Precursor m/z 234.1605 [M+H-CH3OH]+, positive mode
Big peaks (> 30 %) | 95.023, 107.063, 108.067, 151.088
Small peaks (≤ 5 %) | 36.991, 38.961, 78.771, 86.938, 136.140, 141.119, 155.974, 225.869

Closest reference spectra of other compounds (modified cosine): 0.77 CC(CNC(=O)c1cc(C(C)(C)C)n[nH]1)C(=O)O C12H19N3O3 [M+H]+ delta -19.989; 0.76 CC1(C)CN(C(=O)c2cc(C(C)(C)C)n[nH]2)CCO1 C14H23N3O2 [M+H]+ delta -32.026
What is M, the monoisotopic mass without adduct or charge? 265.1790
From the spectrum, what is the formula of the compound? C14H23N3O2
Annotate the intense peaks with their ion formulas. 151.088 C8H11N2O+, 108.067 C6H8N2+, 107.063 C6H7N2+
Structure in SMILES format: COCC1CCC1NC(=O)c1cc(C(C)(C)C)n[nH]1
What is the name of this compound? 3-tert-butyl-N-[(1R,2S)-2-(methoxymethyl)cyclobutyl]-1H-pyrazole-5-carboxamide
Which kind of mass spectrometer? Bruker timsTOF Pro 2
Energy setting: 60 eV
Collision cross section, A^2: 157.4
